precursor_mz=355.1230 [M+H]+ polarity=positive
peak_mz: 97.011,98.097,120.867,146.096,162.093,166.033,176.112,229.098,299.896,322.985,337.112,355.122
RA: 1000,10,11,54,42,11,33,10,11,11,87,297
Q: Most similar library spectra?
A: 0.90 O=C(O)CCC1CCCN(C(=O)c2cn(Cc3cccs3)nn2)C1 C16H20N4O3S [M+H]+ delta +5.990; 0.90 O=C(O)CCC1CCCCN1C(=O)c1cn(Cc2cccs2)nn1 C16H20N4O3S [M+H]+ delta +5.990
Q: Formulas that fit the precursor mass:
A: C18H18N4O2S (+1.9 ppm), C15H17ClF2N6 (-4.0 ppm), C17H20ClF5 (-4.6 ppm), C16H17F3N4S (+8.8 ppm); 96 CHNOPSFCl formulas within 10 ppm
Q: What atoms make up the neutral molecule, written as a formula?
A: C18H18N4O2S
Q: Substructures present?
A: amide; alcohol; benzene ring; thiophene
Q: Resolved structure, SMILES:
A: O=C(c1cn(Cc2cccs2)nn1)N1CCc2ccccc2C1CO
Q: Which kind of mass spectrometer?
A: Bruker timsTOF Pro 2
Q: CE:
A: 20 eV
Q: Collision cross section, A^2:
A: 185.4
